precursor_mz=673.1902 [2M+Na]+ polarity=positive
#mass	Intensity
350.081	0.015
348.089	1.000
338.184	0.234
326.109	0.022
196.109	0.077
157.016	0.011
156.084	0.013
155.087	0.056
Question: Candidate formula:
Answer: C16H15N5OS
Question: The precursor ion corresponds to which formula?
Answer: C32H30N10NaO2S2+
Question: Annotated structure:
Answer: Nc1nnc(SCC(=O)Nc2ccc(-c3ccccc3)cc2)[nH]1
Question: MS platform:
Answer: Bruker timsTOF Pro 2
Question: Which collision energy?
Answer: stepped 20/40/60 eV
Question: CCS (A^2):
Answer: 255.5
